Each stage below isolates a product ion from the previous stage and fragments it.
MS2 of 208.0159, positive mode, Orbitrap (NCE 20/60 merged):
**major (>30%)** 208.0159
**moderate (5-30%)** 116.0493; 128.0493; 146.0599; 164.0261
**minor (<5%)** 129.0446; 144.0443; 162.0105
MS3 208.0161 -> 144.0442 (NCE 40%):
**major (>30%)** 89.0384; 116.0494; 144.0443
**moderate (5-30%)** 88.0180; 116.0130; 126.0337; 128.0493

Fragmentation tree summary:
C10H7ClNO2+ -(CHClO)-> C9H6NO+
Ionization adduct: [M+H]+. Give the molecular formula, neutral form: C10H6ClNO2. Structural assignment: O=C(O)c1ccc(Cl)c2ncccc12. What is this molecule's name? 8-chloroquinoline-5-carboxylic acid.
